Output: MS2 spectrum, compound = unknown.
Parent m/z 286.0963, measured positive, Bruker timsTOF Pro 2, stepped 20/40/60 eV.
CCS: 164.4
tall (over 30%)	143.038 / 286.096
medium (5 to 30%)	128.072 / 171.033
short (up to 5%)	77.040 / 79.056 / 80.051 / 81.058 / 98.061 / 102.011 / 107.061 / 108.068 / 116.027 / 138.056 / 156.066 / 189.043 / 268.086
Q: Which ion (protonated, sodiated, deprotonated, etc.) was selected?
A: [M+H]+
Q: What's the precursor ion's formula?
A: C12H17ClN3O3+
Q: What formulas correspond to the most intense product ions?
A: 171.033 C7H8ClN2O+; 143.038 C6H8ClN2+; 128.072 C6H10NO2+
Q: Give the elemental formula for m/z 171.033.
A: C7H8ClN2O+
Q: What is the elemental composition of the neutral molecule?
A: C12H16ClN3O3
Q: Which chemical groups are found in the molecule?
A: carboxylic acid; amide; pyrrolidine; pyrazole; aryl chloride
Q: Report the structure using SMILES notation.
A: Cc1nn(CC(=O)N2CCC(C(=O)O)C2)c(C)c1Cl
Q: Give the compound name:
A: 1-[2-(4-chloro-3,5-dimethyl-1H-pyrazol-1-yl)acetyl]pyrrolidine-3-carboxylic acid
